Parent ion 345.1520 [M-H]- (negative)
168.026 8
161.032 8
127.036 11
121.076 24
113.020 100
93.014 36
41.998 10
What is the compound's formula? C18H20F2N4O
Formula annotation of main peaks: 127.036 C7H5F2-; 121.076 C7H9N2-; 113.020 C6H3F2-; 93.014 C6H2F-; 41.998 CNO-
Structure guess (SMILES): O=C(CN1CCn2nc(C3CC3)cc2C1)NCc1cc(F)cc(F)c1
Instrument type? Orbitrap ID-X
Energy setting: 60% (normalized)
